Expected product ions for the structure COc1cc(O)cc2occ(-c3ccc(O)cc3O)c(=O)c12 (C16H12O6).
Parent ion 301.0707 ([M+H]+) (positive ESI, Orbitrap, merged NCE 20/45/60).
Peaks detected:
{"mz_array": [107.049, 134.036, 153.019, 167.034, 203.071, 216.042, 231.066, 268.037, 269.045, 283.061, 286.048, 301.071], "intensity_array": [4, 18, 10, 15, 5, 11, 11, 4, 4, 4, 3, 100], "label": ["", "C8H6O2+", "C7H5O4+", "", "", "", "", "C15H8O5+", "C15H9O5+", "C16H11O5+", "C15H10O6+", "C16H13O6+"]}
